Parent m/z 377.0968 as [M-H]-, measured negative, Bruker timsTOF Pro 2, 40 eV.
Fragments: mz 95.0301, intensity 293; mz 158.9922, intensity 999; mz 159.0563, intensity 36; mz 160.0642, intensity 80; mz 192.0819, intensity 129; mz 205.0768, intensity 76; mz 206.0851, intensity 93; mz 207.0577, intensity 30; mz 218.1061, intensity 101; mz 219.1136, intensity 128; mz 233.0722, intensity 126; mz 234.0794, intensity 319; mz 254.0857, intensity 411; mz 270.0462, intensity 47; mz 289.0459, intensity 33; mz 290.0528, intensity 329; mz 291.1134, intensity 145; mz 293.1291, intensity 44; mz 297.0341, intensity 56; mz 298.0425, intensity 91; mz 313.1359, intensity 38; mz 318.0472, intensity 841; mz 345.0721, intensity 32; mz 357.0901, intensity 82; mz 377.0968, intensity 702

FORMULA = C18H19FN2O4S
SMILES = c1c(NS(=O)(=O)c2ccccc2F)ccc2c1CCC(=O)N2CCOC
